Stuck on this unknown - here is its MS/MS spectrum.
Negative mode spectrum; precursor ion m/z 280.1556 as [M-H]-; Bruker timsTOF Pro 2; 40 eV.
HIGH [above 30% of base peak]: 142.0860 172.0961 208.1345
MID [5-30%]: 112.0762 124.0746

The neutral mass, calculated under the [M-H]- assumption, is 280.1556 + 1.0073 = 281.1629 Da.
12 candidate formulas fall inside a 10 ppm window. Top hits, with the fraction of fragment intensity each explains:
C15H23NO4 +0.6 ppm, 100%
C8H23N7O2S -1.8 ppm, 100%
C9H24N5O3P +4.3 ppm, 100%
Candidate C15H23NO4 preferred (+0.6 ppm, RDBE 5); candidates such as C8H23N7O2S achieve the same coverage only with more heteroatom kinds.
Peak-by-peak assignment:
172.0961 C8H14NO3-, loss of C7H8O
142.0860 C7H12NO2-, loss of C8H10O2
124.0746 C7H10NO-, loss of C8H12O3
112.0762 C6H10NO-, loss of C9H12O3
Likely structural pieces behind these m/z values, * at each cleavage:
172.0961 *N(CCC(=O)O)C1CCOCC1
124.0746 *N(*)C(=O)CC1C=CCC1
112.0762 *CN(*)C1CCOCC1
Pretty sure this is O=C(O)CCN(C(=O)CC1C=CCC1)C1CCOCC1 - formula checks out as C15H23NO4.
